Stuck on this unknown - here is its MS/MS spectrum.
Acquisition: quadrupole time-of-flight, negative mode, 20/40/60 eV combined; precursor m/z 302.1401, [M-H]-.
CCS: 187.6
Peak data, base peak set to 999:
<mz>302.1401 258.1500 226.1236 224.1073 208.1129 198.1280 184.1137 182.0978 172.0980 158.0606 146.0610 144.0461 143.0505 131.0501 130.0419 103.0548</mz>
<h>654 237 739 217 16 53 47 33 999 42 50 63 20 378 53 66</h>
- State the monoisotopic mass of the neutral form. 303.1471
- Assign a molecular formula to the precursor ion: C17H20NO4-
- Fragmentation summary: 258.1500 C16H20NO2-, 226.1236 C15H16NO-, 224.1073 C15H14NO-, 198.1280 C14H16N-, 172.0980 C8H14NO3-, 144.0461 C9H6NO-, 131.0501 C9H7O-, 103.0548 C8H7-
- Fragment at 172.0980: C8H14NO3-
- Which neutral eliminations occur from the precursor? CO2 (carbon dioxide) to 258.1500
- Molecular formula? C17H21NO4
- Equivalents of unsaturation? 8
- Which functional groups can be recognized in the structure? carboxylic acid, amide, methoxy, benzene ring, piperidine
- Which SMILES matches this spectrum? COCC1(C(=O)O)CCCN(C(=O)C2Cc3ccccc32)C1
